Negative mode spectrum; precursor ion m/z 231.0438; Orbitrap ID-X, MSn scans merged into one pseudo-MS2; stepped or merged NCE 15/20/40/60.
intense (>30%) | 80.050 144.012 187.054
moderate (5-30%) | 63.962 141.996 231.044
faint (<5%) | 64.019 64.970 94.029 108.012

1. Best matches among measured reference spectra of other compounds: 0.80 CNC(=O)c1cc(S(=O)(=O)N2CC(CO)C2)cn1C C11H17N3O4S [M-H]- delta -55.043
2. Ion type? [M-H]-
3. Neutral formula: C8H12N2O4S
4. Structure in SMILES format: CN(C)S(=O)(=O)c1cc(C(=O)O)n(C)c1
